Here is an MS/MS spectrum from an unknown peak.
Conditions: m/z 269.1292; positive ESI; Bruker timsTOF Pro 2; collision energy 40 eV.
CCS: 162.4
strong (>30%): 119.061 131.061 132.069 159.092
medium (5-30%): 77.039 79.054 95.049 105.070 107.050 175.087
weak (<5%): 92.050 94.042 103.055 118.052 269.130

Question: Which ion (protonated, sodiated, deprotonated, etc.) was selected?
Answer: [M+H]+
Question: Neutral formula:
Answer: C16H16N2O2
Question: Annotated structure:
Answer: c1ccc(OCC(O)Cn2cnc3ccccc32)cc1
Question: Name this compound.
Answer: 1-(1H-1,3-benzodiazol-1-yl)-3-phenoxypropan-2-ol
